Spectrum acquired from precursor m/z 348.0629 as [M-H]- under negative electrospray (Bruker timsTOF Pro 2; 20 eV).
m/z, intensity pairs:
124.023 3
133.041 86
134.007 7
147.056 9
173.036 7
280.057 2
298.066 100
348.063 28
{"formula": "C16H13F2N3O2S", "smiles": "Cc1ccn(CC(=O)Nc2ccccc2SC(F)F)c(=O)c1C#N"}
